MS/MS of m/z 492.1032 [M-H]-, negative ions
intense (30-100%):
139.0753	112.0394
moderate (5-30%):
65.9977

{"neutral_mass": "493.1100", "formula": "C23H28BrNO6", "smiles": "CCOC(=O)C1=C(N)OC2=C(C(=O)CC(C)(C)C2)C1c1cc(Br)c(OC)c(OCC)c1", "instrument": "Orbitrap ID-X", "collision_energy": "NCE 15"}
